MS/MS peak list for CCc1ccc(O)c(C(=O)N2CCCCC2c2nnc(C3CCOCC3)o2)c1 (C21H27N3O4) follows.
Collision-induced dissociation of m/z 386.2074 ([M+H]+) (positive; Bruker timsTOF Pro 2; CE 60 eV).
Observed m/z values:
mass_to_charge = 77.039, ab = 10 / mass_to_charge = 84.081, ab = 100 / mass_to_charge = 91.055, ab = 9 / mass_to_charge = 103.055, ab = 8 / mass_to_charge = 121.065, ab = 3 / mass_to_charge = 149.061, ab = 42 / mass_to_charge = 155.082, ab = 4
Ion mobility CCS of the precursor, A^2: 199.9
